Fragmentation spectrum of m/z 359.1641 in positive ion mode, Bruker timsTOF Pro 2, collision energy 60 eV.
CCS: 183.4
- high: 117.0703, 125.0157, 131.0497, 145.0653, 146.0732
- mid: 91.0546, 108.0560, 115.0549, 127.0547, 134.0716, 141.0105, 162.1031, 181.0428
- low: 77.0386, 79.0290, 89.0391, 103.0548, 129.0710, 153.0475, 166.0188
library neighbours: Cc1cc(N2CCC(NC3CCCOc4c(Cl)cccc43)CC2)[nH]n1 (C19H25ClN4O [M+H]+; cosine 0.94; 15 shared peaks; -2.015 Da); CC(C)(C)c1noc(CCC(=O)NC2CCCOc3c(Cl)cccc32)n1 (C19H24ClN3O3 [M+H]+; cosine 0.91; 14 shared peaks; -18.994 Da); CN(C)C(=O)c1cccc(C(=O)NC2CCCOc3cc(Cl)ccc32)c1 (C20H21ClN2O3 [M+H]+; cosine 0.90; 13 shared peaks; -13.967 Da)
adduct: [M+H]+
formula: C19H23ClN4O
precursor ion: C19H24ClN4O+
diagnostic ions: 125.0157 = chlorobenzyl, 91.0546 = benzyl/tropylium
smiles: Clc1cccc2c1OCCCC2NC1CCN(c2ncccn2)CC1
name: N-(9-chloro-2,3,4,5-tetrahydro-1-benzoxepin-5-yl)-1-(pyrimidin-2-yl)piperidin-4-amine
